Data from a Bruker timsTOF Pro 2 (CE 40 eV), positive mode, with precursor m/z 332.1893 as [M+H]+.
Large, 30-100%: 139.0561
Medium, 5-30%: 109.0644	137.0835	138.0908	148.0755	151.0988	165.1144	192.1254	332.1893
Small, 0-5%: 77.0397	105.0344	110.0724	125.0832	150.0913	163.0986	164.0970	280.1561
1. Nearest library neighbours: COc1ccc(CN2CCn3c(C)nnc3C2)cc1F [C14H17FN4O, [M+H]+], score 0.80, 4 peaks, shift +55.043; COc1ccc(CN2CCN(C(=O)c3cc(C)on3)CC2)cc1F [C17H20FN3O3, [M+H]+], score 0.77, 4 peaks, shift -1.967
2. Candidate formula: C17H22FN5O
3. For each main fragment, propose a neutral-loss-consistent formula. 148.0755 C9H10NO+, 139.0561 C8H8FO+, 109.0644 C7H9O+
4. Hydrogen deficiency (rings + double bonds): 9
5. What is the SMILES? COc1ccc(CN2CCN(c3cc(C)nc(N)n3)CC2)cc1F
